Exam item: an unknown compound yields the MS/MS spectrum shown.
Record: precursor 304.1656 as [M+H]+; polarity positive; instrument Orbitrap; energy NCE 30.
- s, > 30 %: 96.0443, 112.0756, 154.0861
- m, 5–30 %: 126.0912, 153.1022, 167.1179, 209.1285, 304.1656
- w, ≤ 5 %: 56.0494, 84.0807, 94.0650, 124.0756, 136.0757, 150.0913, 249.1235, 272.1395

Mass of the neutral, [M+H]+ basis: 304.1656 - 1.0073 = 303.1583 Da
Within 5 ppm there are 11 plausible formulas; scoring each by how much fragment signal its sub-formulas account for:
C16H21N3O3 +0.1 ppm, 100%
C9H21N9OS -2.2 ppm, 69%
C11H22ClN7O +2.9 ppm, 73%
C10H22N7O2P +3.5 ppm, 99%
C13H22FN3O4 -3.7 ppm, 99%
Tied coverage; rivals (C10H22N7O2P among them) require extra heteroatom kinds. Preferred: C16H21N3O3, +0.1 ppm, RDBE 8.
Subformula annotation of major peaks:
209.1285 C11H17N2O2+, loss of C5H5NO
167.1179 C9H15N2O+, loss of C7H7NO2
154.0861 C8H12NO2+, loss of C8H10N2O
153.1022 C8H13N2O+, loss of C8H9NO2
126.0912 C7H12NO+, loss of C9H10N2O2
124.0756 C7H10NO+, loss of C9H12N2O2
112.0756 C6H10NO+, loss of C10H12N2O2
96.0443 C5H6NO+, loss of C11H16N2O2
84.0807 C5H10N+, loss of C11H12N2O3; tetrahydropyridinium (piperidine type)
Cleavage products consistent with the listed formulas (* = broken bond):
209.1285 *C1CN(C(=O)C2CCN(C(C)=O)CC2)C1
167.1179 *C1CN(C(=O)C2CCN(*)CC2)C1
154.0861 *C(=O)C1CCN(C(C)=O)CC1
126.0912 *C1CCN(C(C)=O)CC1
With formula C16H21N3O3, the structure that explains the spectrum is CC(=O)N1CCC(C(=O)N2CC(Oc3ccncc3)C2)CC1.
